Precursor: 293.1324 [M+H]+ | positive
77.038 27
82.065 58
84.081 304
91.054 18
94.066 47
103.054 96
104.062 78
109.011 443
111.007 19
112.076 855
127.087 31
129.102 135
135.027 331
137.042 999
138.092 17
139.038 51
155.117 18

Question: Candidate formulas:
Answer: C23H16 (-0.3 ppm), C12H21FN2O3S (-1.9 ppm), C15H20N2O2S (+2.0 ppm), C14H22ClFO3 (+3.3 ppm), C7H16F4N6O2 (-6.7 ppm); 29 CHNOPSFCl formulas within 10 ppm
Question: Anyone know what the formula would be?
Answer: C15H20N2O2S
Question: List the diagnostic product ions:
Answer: 84.081 = tetrahydropyridinium (piperidine type); 77.038 = phenyl
Question: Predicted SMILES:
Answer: CC(Sc1ccccc1)C(=O)N1CCC(C(N)=O)CC1
Question: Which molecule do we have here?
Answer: 1-[2-(phenylsulfanyl)propanoyl]piperidine-4-carboxamide
Question: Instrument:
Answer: Bruker timsTOF Pro 2
Question: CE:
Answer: 40 eV
Question: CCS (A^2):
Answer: 163.7
